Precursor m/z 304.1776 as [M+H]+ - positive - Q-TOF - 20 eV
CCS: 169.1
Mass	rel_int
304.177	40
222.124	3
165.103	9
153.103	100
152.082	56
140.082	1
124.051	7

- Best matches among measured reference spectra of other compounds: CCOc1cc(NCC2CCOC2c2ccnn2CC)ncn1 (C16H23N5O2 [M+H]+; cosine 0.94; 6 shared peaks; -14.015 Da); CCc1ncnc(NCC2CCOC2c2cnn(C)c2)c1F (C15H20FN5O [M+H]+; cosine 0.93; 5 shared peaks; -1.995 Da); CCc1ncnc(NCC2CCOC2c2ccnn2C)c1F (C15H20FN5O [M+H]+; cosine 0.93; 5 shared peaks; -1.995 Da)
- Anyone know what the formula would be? C15H21N5O2
- Identify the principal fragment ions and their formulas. 165.103 C9H13N2O+, 153.103 C8H13N2O+, 152.082 C7H10N3O+
- Elucidated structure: CCOc1cc(NCC2CCOC2c2ccnn2C)ncn1
